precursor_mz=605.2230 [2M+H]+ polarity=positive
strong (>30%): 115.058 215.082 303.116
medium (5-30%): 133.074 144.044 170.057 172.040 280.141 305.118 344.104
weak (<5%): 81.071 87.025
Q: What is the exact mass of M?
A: 302.1089
Q: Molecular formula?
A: C16H18N2O2S
Q: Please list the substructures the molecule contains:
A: amide; thioether; benzene ring; pyridine
Q: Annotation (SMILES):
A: c12ccccc1c(=O)[nH]c(C(=O)N1CCSC1CCC)c2
Q: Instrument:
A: Bruker timsTOF Pro 2
Q: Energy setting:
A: stepped 20/40/60 eV
Q: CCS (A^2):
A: 250.1
